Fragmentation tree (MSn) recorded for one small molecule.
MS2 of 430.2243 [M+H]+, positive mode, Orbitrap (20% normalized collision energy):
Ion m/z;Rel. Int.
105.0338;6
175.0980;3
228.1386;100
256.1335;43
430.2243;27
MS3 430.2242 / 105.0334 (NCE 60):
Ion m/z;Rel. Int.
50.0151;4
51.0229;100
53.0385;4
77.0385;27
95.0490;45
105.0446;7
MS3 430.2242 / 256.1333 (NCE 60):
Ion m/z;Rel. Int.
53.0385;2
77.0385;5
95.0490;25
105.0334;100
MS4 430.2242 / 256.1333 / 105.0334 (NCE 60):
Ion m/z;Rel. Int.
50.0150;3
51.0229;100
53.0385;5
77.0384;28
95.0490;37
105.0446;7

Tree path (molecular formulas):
C25H28N5O2+, minus C18H23N5O gives C7H5O+
C25H28N5O2+, minus C9H10N4 gives C16H18NO2+, minus C9H13NO gives C7H5O+
formula: C25H27N5O2
smiles: Cn1cnnc1-c1cccc(NC(=O)C2CC3CCCCC3N2C(=O)c2ccccc2)c1
